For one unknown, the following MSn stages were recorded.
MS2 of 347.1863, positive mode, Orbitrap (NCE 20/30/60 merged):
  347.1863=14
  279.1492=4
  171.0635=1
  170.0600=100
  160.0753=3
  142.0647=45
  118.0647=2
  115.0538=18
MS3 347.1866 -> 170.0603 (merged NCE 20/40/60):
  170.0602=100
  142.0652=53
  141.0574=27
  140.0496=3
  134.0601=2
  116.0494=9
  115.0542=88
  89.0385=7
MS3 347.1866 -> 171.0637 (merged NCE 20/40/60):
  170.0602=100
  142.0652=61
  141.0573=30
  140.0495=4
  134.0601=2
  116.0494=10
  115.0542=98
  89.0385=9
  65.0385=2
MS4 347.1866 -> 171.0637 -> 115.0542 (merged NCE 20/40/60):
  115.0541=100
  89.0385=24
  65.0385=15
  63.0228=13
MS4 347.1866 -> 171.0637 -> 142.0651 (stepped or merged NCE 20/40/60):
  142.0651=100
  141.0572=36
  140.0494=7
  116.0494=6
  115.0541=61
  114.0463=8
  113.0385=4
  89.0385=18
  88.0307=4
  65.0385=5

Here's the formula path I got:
C21H23N4O+ -(C10H15N3)-> C11H8NO+
Which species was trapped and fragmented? [M+H]+. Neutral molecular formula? C21H22N4O. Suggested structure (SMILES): O=C(c1ccc(-n2cccc2)cc1)N1C2CCC1CC(n1cccn1)C2.
